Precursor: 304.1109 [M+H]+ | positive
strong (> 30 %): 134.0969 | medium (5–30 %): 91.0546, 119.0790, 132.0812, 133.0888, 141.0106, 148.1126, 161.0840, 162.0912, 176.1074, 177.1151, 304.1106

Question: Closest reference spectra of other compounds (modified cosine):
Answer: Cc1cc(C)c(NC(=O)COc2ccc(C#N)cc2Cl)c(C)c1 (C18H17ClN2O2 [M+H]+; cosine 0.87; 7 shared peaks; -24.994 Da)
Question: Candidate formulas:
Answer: C17H18ClNO2 (+3.4 ppm), C8H14FN9OS (+3.4 ppm), C12H18FN3O3S (-5.5 ppm); 45 CHNOPSFCl formulas within 10 ppm
Question: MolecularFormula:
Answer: C17H18ClNO2
Question: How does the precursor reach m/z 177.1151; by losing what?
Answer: C6H4ClO
Question: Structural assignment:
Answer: Cc1cc(C)c(NC(=O)COc2ccccc2Cl)c(C)c1
Question: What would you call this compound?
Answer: 2-(2-chlorophenoxy)-N-(2,4,6-trimethylphenyl)acetamide
Question: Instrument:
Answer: Bruker timsTOF Pro 2
Question: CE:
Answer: 20/40/60 eV combined
Question: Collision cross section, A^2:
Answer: 169.5
